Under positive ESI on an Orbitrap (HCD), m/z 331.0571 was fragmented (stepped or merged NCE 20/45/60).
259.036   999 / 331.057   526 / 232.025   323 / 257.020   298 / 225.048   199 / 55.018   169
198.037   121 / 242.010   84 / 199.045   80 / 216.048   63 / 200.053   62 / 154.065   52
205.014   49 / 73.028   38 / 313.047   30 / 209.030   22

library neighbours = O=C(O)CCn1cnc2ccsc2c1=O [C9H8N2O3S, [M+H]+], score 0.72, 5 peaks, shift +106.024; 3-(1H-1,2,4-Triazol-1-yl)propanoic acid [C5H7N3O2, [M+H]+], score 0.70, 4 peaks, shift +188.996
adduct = [M+H]+
neutral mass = 330.0497
formula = C16H14N2O2S2
class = Organoheterocyclic compounds / Thienopyrimidines
name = TTP 22
smiles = Cc1ccc(-c2csc3ncnc(SCCC(=O)O)c23)cc1
